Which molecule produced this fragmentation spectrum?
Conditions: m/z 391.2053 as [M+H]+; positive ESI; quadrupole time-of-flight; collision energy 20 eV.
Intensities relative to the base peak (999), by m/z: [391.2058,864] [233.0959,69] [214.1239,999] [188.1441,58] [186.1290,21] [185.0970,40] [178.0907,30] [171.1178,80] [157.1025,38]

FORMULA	C21H30N2O3S
SMILES	CCc1ccc(C2=CCN(C(=O)NC3CCC(S(C)(=O)=O)CC3)CC2)cc1
